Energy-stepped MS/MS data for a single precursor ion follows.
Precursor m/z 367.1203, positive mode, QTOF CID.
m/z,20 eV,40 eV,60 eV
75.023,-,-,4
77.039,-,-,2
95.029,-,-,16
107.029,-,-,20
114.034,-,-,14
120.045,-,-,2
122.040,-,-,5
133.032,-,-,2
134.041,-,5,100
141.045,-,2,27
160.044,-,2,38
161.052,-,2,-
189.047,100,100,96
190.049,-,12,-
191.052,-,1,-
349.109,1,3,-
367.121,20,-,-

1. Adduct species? [M+H]+
2. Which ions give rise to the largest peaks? 189.047 C10H6FN2O+, 160.044 C9H5FN2+, 141.045 C9H5N2+, 114.034 C8H4N+, 95.029 C6H4F+
3. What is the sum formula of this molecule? C19H15FN4O3
4. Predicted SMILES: CN1C(=O)COc2ccc(NC(=O)c3ccn(-c4ccccc4F)n3)cc21
